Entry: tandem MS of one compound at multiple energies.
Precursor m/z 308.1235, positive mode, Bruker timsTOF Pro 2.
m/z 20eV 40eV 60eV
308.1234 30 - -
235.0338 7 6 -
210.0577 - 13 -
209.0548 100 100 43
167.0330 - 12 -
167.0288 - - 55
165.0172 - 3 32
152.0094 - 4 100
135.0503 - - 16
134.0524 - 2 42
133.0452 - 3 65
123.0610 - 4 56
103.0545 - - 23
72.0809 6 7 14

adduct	[M+H]+
formula	C15H18FN3OS
smiles	Cc1sc(NC(=O)C(N)C(C)C)nc1-c1ccc(F)cc1
